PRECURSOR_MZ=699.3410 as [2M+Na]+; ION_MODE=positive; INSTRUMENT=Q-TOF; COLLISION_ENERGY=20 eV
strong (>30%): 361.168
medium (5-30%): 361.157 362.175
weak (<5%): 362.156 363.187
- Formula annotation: C19H22N4O2
